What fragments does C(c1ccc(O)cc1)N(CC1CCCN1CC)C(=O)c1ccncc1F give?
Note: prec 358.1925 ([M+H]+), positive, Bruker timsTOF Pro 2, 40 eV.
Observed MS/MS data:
77.0393 | 5%
84.0817 | 6% (C5H10N+)
98.0408 | 3% (C5H5FN+)
98.0971 | 29% (C6H12N+)
107.0498 | 100%
112.1126 | 44% (C7H14N+)
124.0200 | 8% (C6H3FNO+)
155.1189 | 3% (C8H15N2O+)
207.0933 | 2% (C11H12FN2O+)
252.1516 | 30% (C13H19FN3O+)
Ion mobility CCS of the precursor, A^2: 183.2
